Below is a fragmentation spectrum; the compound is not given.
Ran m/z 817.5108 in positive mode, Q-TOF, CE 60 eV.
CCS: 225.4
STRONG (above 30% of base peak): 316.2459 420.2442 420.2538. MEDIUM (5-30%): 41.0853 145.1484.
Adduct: [2M+Na]+
Formula: C21H31N7O
Smiles: c12ccc(N3CC4CCCC4(CNC(=O)C4(C)CCCCCC4)C3)nn1nnn2
